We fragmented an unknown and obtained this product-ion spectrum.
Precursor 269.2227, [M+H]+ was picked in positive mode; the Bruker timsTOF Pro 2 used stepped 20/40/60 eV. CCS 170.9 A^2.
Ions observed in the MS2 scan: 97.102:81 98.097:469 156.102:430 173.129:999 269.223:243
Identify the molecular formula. C15H28N2O2
Structure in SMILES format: CC1CCCC(OCC(=O)N2CCC(N)CC2C)C1
Can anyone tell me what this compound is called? 1-(4-amino-2-methylpiperidin-1-yl)-2-[(3-methylcyclohexyl)oxy]ethan-1-one
